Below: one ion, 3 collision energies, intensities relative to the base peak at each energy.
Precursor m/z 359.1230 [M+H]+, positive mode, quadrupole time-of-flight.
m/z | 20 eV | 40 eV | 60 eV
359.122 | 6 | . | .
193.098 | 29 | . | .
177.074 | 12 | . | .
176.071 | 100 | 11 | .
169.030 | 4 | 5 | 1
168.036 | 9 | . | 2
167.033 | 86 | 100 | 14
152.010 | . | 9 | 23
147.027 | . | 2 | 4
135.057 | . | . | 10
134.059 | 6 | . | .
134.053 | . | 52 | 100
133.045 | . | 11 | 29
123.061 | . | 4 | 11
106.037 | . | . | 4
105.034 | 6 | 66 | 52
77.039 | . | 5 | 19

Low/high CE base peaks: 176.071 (C10H10NO2+) / 134.053 (C9H7F+).
Formula: C19H19FN2O2S
Smiles: O=C(CCNC(=O)c1ccccc1)NC1CCSc2c(F)cccc21
